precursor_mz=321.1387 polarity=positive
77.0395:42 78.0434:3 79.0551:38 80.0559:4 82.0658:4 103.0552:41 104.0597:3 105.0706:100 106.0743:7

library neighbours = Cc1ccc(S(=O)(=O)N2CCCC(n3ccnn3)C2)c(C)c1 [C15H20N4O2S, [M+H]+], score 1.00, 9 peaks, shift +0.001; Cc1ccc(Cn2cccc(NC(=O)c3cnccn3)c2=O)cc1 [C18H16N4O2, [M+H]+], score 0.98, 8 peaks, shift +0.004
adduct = [M+H]+
formula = C15H20N4O2S
smiles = Cc1ccc(C)c(S(=O)(=O)N2CCCC(n3ccnn3)C2)c1
instrument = Bruker timsTOF Pro 2
collision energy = 60 eV
ccs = 173.6
